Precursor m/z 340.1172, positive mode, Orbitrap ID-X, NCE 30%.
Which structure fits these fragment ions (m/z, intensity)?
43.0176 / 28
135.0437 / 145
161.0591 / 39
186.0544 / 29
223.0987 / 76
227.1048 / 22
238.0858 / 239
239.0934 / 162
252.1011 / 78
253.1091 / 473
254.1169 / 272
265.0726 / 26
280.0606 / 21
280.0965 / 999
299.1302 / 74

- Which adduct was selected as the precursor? [M+H]+
- Monoisotopic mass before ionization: 339.1107
- Label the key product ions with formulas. 280.0965 C17H14NO3+, 254.1169 C16H16NO2+, 238.0858 C15H12NO2+
- The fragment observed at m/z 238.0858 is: C15H12NO2+
- From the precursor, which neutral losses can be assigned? C2H4O2 (acetic acid) to 280.0965
- Give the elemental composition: C19H17NO5
- Assign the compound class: Phenol ethers / Anisoles
- Which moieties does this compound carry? carboxylic acid, methoxy, benzene ring
- Library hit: mofezolac
- Any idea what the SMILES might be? COc1ccc(-c2noc(CC(=O)O)c2-c2ccc(OC)cc2)cc1
